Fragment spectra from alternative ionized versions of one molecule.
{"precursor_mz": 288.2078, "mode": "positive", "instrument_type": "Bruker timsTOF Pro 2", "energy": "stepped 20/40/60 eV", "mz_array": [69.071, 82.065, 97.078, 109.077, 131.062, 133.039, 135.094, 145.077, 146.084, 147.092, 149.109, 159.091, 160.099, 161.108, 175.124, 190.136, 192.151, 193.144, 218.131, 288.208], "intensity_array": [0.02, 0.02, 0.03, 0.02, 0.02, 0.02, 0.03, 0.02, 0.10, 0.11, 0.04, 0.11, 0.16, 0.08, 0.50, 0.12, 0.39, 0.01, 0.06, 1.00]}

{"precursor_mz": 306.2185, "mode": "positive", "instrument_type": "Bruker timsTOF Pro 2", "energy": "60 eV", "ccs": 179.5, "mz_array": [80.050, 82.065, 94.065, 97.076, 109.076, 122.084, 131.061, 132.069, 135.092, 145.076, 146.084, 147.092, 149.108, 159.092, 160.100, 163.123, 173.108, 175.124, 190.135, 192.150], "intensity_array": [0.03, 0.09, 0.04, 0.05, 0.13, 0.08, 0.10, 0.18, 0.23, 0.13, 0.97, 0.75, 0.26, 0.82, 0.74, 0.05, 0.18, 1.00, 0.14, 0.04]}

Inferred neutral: 305.2111 from 288.2078 as [M+H-H2O]+; 305.2112 from 306.2185 as [M+H]+
Predicted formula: C17H27N3O2
Fragment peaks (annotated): from the [M+H-H2O]+ precursor, 192.151 C11H18N3+; 190.136 C11H16N3+; 175.124 C11H15N2+; 160.099 C10H12N2+; 147.092 C9H11N2+
Name: 1-[4-(4,6-dimethylpyrimidin-2-yl)piperidin-1-yl]-3-hydroxy-4-methylpentan-1-one
Any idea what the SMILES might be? Cc1cc(C)nc(C2CCN(C(=O)CC(O)C(C)C)CC2)n1
